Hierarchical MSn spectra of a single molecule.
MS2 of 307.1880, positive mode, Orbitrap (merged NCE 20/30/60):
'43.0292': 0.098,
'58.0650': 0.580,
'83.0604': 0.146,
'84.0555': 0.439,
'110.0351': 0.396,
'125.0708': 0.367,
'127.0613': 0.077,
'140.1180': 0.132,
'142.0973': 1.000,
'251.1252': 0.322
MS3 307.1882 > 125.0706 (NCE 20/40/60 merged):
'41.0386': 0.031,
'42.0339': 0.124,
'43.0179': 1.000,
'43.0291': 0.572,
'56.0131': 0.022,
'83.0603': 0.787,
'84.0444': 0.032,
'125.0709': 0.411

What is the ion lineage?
C14H23N6O2+ -(C8H14N4O)-> C6H9N2O+
1. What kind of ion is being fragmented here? [M+H]+
2. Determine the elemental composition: C14H22N6O2
3. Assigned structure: Cc1nc(C(C)(C)NC(=O)Nc2cnn(C(C)(C)C)c2)no1
